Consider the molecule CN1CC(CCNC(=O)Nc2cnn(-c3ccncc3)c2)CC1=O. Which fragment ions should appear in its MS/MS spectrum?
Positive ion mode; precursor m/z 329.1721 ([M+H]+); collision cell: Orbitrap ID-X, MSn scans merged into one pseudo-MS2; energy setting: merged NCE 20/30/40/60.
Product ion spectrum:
strong (>30%): 187.061 [C9H7N4O+] 329.172 [C16H21N6O2+] 161.082 [C8H9N4+] 132.056 169.097 [C8H13N2O2+]
medium (5-30%): 79.042 [C5H5N+] 134.071 107.060 [C6H7N2+] 131.060 105.045 [C6H5N2+] 159.066 [C8H7N4+] 143.118 [C7H15N2O+]
